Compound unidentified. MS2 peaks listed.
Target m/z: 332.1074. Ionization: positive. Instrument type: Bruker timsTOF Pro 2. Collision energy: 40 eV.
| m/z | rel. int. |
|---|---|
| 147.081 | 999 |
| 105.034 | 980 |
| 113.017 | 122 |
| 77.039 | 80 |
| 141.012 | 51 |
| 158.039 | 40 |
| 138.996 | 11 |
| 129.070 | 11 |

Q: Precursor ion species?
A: [M+H]+
Q: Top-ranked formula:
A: C16H17N3O3S
Q: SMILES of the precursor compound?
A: NC(=O)Cc1csc(NC(=O)C2(c3ccccc3)CCCO2)n1
